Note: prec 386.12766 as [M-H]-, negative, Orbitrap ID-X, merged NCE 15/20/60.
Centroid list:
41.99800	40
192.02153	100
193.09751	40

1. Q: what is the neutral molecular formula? C20H22ClN3O3
2. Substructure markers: 41.99800 = cyanate
3. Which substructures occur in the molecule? lactam, alcohol, urea, benzene ring, aryl chloride
4. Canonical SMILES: O=C(NC1CC(=O)N(c2ccc(Cl)cc2)C1)N(CCO)Cc1ccccc1
